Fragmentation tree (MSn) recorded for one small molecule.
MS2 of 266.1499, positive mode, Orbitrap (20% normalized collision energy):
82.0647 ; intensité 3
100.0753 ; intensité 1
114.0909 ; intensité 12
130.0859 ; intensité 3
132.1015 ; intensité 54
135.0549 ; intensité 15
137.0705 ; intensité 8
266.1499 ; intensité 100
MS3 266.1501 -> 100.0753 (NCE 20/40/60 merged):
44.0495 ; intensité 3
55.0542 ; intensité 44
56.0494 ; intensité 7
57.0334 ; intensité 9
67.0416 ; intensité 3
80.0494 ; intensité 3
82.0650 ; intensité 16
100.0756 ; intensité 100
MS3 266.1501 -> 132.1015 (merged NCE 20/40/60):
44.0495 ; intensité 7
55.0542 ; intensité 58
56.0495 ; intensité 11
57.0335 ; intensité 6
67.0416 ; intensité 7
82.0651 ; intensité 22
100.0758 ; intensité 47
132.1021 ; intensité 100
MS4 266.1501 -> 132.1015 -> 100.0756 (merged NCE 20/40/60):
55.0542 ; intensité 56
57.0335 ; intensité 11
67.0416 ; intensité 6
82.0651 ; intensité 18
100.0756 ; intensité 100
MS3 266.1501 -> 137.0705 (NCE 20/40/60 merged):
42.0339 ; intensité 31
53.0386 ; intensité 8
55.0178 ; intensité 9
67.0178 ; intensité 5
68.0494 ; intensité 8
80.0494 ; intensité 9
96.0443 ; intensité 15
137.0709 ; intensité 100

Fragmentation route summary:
C13H20N3O3+ -(C8H10N2O2)-> C5H10NO+
C13H20N3O3+ -(C7H6N2O)-> C6H14NO2+ -(CH4O)-> C5H10NO+
C13H20N3O3+ -(C6H11NO2)-> C7H9N2O+
How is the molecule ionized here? [M+H]+
What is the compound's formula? C13H19N3O3
Proposed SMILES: c1(C)nc(C)ncc1C(=O)N1CC(OC)CC1CO
